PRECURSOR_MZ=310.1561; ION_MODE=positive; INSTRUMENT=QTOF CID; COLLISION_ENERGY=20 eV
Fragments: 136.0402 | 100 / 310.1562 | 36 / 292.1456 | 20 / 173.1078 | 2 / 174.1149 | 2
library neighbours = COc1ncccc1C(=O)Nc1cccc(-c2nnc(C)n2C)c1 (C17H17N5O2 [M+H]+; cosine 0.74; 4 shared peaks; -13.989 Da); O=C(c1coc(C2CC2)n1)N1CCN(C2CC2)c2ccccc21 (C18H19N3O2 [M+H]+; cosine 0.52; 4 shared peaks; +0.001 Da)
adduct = [M+H]+
candidate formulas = C15H20FN3O3 (-0.1 ppm), C12H25Cl2N5 (+0.4 ppm), C18H19N3O2 (+3.5 ppm); 26 CHNOPSFCl formulas within 10 ppm
formula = C18H19N3O2
neutral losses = H2O (water) to 292.1456
smiles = Cn1cccc(C(=O)N2CCN(C3CC3)c3ccccc32)c1=O
name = 3-(4-cyclopropyl-1,2,3,4-tetrahydroquinoxaline-1-carbonyl)-1-methyl-1,2-dihydropyridin-2-one
